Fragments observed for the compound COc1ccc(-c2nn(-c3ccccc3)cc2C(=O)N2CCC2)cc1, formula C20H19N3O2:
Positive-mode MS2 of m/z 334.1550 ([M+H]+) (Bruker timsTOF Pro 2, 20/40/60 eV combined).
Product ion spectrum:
m/z          Abundance    label
77.0386      18           C6H5+
104.0497     14
146.0605     20
174.0556     15
234.0794     14           C15H10N2O+
277.0977     100          C17H13N2O2+
334.1554     57           C20H20N3O2+
Ion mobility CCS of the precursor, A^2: 185.7
